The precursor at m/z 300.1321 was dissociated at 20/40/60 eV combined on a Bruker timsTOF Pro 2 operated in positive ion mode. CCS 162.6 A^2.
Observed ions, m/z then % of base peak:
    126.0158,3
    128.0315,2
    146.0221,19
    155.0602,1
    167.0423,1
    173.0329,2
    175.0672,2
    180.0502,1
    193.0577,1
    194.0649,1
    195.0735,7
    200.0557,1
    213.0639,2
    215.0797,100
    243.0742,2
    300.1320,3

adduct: [M+H]+
neutral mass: 299.1245
formula: C14H16F3N3O
rdbe: 7
smiles: n1c(N2CCCC2C(=O)NC2CC2)cccc1C(F)(F)F
name: N-cyclopropyl-1-[6-(trifluoromethyl)pyridin-2-yl]pyrrolidine-2-carboxamide
